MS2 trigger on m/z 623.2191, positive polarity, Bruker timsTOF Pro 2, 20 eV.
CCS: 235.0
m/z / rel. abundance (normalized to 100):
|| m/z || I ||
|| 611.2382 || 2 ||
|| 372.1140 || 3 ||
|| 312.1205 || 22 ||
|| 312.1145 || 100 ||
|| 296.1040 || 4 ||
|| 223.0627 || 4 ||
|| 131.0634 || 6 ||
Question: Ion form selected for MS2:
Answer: [2M+H]+
Question: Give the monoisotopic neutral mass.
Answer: 311.1070
Question: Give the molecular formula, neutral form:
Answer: C17H14FN3O2
Question: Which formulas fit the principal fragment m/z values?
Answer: 312.1145 C17H15FN3O2+
Question: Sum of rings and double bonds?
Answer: 12
Question: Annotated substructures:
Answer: amide; benzene ring; indole; aryl fluoride
Question: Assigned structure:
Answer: NC(=O)c1cc(NC(=O)Cc2c[nH]c3ccccc23)ccc1F
